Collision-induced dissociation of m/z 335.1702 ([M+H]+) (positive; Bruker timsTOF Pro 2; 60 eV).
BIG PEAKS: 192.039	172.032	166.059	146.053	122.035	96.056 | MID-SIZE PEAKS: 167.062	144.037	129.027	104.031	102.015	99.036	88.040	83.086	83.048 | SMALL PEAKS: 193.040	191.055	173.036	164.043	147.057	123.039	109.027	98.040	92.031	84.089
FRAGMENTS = 192.039 C6H5F3N3O+, 172.032 C6H4F2N3O+, 166.059 C5H7F3N3+, 122.035 C5H4N3O+, 96.056 C4H6N3+
FORMULA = C14H21F3N4O2
RDBE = 5
GROUPS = alcohol; urea; pyrazole; trifluoromethyl
SMILES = O=C(Nc1ccn(CC(F)(F)F)n1)N(CCO)C1CCCCC1
